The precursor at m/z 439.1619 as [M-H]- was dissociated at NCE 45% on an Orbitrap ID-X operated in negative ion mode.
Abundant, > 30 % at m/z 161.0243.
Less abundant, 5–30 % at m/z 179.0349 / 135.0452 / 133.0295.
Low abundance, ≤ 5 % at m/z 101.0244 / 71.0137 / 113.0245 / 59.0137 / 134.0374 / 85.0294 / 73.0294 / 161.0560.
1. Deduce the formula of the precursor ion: C21H27O10-
2. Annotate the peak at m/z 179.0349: C9H7O4-
3. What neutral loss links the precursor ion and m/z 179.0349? C12H20O6
4. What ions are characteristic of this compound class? 179.0349 = caffeate
5. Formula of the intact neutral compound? C21H28O10
6. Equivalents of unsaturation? 8
7. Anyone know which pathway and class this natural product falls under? Shikimates and Phenylpropanoids; Phenylpropanoids (C6-C3); Cinnamic acids and derivatives
8. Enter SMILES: C1(OC2CCCCC2O)OC(CO)C(O)C(O)C1OC(=O)C=Cc1ccc(O)c(O)c1
9. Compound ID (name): Grandidentoside
10. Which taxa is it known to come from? Populus grandidentata
